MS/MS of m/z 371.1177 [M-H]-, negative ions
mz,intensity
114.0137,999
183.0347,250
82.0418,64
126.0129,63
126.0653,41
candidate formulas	C11H14F6N8 (+1.1 ppm), C18H20N4O3S (-1.7 ppm), C17H24O7S (+1.9 ppm); 113 CHNOPSFCl formulas within 10 ppm
formula	C18H20N4O3S
fragments	183.0347 C6H7N4OS-, 126.0653 C5H8N3O-, 126.0129 C4H4N3S-, 114.0137 C3H4N3S-, 82.0418 C3H4N3-
groups	amide; thioether; benzene ring
smiles	C(=O)(Cn1c(C)nnc1SCc1cc(=O)oc2cc(C)ccc12)N(C)C
instrument	Bruker timsTOF Pro 2
collision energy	40 eV
ccs	184.6
